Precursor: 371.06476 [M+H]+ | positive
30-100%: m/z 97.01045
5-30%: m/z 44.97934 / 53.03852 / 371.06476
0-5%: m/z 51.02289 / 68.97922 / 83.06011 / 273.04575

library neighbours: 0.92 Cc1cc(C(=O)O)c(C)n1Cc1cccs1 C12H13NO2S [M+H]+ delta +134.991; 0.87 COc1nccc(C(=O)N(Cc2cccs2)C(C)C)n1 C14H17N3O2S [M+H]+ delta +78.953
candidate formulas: C16H19ClN2O2S2 (-0.4 ppm), C15H21Cl2FO3S (+0.6 ppm), C11H20Cl2N6S2 (+1.9 ppm), C9H16ClFN8OS2 (+3.7 ppm), C8H18Cl2F2N6O2S (+4.8 ppm); 96 CHNOPSFCl formulas within 5 ppm
formula: C16H19ClN2O2S2
fragments: 97.01045 C5H5S+; 53.03852 C4H5+; 51.02289 C4H3+
smiles: Cc1ccc(Cl)cc1S(=O)(=O)NC1CCN(Cc2ccsc2)C1
instrument: Orbitrap ID-X, MSn scans merged into one pseudo-MS2
collision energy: NCE 20/30/40/60 merged
